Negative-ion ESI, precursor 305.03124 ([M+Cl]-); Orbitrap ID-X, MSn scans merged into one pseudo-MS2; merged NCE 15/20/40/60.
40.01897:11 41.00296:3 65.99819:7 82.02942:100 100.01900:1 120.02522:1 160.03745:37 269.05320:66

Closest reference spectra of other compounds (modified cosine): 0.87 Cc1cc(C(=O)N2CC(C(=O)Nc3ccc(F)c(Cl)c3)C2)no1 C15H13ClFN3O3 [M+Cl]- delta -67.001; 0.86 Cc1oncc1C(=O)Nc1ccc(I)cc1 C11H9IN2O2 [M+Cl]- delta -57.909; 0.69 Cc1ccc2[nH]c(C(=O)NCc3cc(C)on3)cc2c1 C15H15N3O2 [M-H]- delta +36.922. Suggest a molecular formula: C12H9F3N2O2. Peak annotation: 269.05320 C12H8F3N2O2-, 160.03745 C7H5F3N-, 82.02942 C4H4NO-. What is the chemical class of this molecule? Benzenoids > Benzene and substituted derivatives > Anilides. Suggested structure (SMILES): c1cc(NC(=O)c2cnoc2C)ccc1C(F)(F)F. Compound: leflunomide.
